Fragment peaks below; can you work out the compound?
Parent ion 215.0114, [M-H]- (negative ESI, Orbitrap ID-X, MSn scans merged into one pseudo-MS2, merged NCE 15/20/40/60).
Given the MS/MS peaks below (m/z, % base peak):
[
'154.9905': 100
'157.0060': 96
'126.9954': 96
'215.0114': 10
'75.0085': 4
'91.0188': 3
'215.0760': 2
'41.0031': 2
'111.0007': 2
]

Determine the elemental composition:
C9H9ClO4
Which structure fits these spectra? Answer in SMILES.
O=C(O)COc1ccc(Cl)cc1CO
Putative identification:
Cloxyfonac
